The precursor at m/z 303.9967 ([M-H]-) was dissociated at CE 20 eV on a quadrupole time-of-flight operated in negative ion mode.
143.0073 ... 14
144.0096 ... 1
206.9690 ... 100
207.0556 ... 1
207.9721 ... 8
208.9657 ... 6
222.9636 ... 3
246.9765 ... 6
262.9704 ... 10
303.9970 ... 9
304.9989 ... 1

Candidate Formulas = C9H6F6NO2P (-0.2 ppm), C17H5FNO2P (-0.7 ppm), C10H9ClFN3O3S (+0.8 ppm), C9H7NO11 (+6.8 ppm), C7H9F2NO8S (+7.5 ppm); 66 CHNOPSFCl formulas within 10 ppm
Formula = C10H9ClFN3O3S
Precursor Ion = C10H8ClFN3O3S-
Fragments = 206.9690 C7H5ClFO2S-, 143.0073 C7H5ClF-
Rdbe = 7
Name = 2-chloro-4-fluoro-5-methyl-N-(4-methyl-1,2,5-oxadiazol-3-yl)benzene-1-sulfonamide
Smiles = Cc1cc(S(=O)(=O)Nc2nonc2C)c(Cl)cc1F
